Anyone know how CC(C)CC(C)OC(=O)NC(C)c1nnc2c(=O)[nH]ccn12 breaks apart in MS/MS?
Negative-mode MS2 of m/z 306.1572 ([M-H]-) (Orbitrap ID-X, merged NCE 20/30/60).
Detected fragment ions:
161.0465 100 C7H5N4O-
108.0200 44
204.0520 32 C8H6N5O2-
306.1564 26 C14H20N5O3-
135.0310 5 C5H3N4O-
178.0732 5 C7H8N5O-
41.9981 3 CNO-
